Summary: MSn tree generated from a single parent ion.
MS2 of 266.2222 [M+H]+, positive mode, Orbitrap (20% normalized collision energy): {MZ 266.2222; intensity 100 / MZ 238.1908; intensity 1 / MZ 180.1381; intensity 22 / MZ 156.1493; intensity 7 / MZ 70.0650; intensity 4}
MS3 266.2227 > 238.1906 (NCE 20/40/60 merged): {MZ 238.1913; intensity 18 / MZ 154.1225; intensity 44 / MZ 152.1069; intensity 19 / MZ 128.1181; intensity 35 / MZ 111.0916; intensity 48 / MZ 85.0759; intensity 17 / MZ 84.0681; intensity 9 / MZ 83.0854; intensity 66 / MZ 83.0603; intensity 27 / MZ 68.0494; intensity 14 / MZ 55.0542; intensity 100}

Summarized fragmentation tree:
C15H28N3O+ -(C2H4)-> C13H24N3O+
- Elemental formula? C15H27N3O
- Inferred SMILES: N1(C(=O)CC2CCCC2)CCC(N2CCNCC2)C1
